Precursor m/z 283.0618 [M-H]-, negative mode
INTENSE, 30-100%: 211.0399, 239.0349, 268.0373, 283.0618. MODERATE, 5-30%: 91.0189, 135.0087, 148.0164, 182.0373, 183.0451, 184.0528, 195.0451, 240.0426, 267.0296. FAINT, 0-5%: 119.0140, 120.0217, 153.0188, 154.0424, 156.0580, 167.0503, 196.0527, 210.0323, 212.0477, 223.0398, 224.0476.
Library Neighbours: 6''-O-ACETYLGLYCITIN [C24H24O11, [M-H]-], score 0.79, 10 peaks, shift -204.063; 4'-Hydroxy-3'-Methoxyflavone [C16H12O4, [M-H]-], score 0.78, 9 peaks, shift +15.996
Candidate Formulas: C9H12N6O3S (-0.3 ppm), C9H18ClN2O4P (-0.7 ppm), C13H13FO6 (-1.9 ppm), C16H12O5 (+2.1 ppm); 20 CHNOPSFCl formulas within 5 ppm
Formula: C16H12O5
Precursor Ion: C16H11O5-
Fragments: 268.0373 C15H8O5-; 239.0349 C14H7O4-; 91.0189 C6H3O-
Class: Isoflavonoids
Np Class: Shikimates and Phenylpropanoids / Isoflavonoids
Smiles: COc1cc(-c2coc3cc(O)ccc3c2=O)ccc1O
Name: 3'-Methoxydaidzein
Reported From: Dalbergia odorifera, Tephrosia purpurea, Tephrosia pumila, Tephrosia cinerea, among others
Instrument: Orbitrap ID-X, MSn scans merged into one pseudo-MS2
Collision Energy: merged NCE 20/40/45/60
